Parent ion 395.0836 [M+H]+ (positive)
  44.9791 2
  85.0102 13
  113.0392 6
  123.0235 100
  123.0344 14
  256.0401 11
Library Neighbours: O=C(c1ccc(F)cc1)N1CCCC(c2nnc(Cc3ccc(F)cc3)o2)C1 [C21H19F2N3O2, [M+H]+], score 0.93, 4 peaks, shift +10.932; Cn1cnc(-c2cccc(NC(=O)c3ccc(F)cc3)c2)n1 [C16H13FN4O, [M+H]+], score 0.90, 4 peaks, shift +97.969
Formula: C19H14F4N2OS
Fragments: 256.0401 C12H9F3NS+, 123.0235 C7H4FO+
Smiles: O=C(NCCc1csc(-c2ccc(C(F)(F)F)cc2)n1)c1ccc(F)cc1
Instrument: Orbitrap ID-X
Collision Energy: 60% (normalized)
